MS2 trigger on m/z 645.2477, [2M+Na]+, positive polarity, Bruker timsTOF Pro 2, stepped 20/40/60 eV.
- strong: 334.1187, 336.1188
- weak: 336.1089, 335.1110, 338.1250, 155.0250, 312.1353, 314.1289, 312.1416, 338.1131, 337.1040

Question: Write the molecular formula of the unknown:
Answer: C16H22ClNO3
Question: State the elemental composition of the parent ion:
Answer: C32H44Cl2N2NaO6+
Question: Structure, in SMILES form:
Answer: c1ccc(Cl)c(C)c1OCC(=O)NC1CCC(CO)CC1
